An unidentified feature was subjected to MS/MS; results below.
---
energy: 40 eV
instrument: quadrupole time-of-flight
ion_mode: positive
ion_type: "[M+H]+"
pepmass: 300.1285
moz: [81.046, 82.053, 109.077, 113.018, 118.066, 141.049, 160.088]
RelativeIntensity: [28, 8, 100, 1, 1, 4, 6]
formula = C15H17N5S
smiles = CCn1ccnc1CSc1nnc(-c2ccc(C)cc2)[nH]1
